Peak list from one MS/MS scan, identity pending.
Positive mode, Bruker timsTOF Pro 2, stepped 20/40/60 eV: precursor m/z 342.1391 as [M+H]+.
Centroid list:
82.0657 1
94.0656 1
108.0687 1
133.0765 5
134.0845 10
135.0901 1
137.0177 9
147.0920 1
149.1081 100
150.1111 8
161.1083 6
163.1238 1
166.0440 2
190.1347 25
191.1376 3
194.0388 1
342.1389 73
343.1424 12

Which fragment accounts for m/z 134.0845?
C8H10N2+
For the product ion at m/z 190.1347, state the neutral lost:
C6H4N2OS
Formula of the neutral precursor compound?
C17H19N5OS
Q: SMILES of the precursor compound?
Cn1c(C2CC2)nc2c1CCN(Cc1nc(-c3ccsc3)no1)C2
